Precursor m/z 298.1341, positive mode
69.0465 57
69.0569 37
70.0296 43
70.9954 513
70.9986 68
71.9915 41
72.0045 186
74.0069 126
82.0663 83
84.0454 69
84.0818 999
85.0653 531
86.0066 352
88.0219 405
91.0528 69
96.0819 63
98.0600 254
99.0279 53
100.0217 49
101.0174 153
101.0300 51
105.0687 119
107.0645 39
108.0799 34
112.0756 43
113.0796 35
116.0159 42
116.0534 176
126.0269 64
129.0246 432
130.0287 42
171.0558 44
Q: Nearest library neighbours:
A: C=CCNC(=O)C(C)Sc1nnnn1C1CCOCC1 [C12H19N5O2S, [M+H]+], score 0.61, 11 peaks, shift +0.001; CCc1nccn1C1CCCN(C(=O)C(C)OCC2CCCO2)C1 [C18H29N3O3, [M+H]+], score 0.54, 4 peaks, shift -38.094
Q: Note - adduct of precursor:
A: [M+H]+
Q: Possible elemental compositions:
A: C10H24N3O3PS (-2.6 ppm), C12H19N5O2S (+3.0 ppm), C9H18ClF2N7 (-4.1 ppm), C14H17F2N3O2 (-6.9 ppm), C11H23NO6S (+7.5 ppm); 27 CHNOPSFCl formulas within 10 ppm
Q: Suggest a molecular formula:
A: C12H19N5O2S
Q: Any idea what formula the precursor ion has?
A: C12H20N5O2S+
Q: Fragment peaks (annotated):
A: 129.0246 C3H5N4S+; 88.0219 C3H6NS+; 85.0653 C5H9O+; 84.0818 C5H10N+; 70.9954 C3H3S+
Q: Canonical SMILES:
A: O=C(NC1CC1)C(C)Sc1nnnn1C1CCOCC1
Q: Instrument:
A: Bruker timsTOF Pro 2
Q: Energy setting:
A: 60 eV
